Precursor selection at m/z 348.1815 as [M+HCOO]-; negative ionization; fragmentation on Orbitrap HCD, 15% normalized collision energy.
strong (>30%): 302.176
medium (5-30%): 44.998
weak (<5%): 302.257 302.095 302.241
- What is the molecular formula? C18H25NO3
- Mass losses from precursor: CH2O2 (formic acid from the adduct) to 302.176
- Rings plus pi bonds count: 7
- Proposed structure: CCOC(=O)c1ccc(NC(=O)CCC2CCCCC2)cc1
